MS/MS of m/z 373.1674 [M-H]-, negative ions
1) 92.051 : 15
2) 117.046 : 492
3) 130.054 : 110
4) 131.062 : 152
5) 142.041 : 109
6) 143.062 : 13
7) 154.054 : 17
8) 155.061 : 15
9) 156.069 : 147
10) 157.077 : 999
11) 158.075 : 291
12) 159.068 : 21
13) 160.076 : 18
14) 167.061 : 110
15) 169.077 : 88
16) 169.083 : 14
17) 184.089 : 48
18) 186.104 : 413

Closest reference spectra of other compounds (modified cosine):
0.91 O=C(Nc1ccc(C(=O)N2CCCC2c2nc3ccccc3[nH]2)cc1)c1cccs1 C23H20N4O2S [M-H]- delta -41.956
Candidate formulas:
C22H22N4O2 (+1.1 ppm), C18H30O6S (-4.4 ppm), C14H27ClN8S (-5.7 ppm), C11H22N10O5 (-7.4 ppm), C17H20F2N8 (-8.6 ppm); 81 CHNOPSFCl formulas within 10 ppm
Molecular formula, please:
C22H22N4O2
Predicted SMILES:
O=C(Nc1ccc(C(=O)N2CCCC2c2nc3ccccc3[nH]2)cc1)C1CC1
Instrument:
Bruker timsTOF Pro 2
Energy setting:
60 eV
CCS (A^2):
190.9
